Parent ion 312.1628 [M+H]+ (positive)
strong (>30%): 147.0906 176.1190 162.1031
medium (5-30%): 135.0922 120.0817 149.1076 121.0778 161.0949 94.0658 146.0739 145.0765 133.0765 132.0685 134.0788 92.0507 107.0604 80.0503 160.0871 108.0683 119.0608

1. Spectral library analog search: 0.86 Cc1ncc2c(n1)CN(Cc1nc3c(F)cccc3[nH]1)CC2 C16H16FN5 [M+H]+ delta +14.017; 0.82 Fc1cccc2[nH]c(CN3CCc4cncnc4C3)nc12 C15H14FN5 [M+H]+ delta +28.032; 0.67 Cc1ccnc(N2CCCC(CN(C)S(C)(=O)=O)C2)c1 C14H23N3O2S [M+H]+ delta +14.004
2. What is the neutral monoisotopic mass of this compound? 311.1546
3. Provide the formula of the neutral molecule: C17H18FN5
4. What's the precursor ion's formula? C17H19FN5+
5. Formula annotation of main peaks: 176.1190 C10H14N3+, 162.1031 C9H12N3+, 147.0906 C9H11N2+
6. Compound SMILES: c12nc(CN3CCc4cnc(CC)nc4C3)[nH]c1cccc2F
7. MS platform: Bruker timsTOF Pro 2
8. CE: 60 eV
9. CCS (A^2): 176.2
